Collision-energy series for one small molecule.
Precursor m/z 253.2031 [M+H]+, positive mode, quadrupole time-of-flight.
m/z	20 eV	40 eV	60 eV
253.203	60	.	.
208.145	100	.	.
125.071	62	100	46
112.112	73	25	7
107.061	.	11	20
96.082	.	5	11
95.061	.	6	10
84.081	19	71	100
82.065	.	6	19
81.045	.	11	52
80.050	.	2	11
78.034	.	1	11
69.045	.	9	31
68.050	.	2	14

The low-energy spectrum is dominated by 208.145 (C11H18N3O+), the high-energy spectrum by 84.081 (C5H10N+).
Q: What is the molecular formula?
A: C13H24N4O
Q: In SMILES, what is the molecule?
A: CN(C)CC1(NCC(O)Cn2cccn2)CCC1
